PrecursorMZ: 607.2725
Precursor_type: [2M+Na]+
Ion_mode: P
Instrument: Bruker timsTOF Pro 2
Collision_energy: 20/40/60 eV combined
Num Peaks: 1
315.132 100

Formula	C15H20N2O4
Fragments	315.132 C15H20N2NaO4+
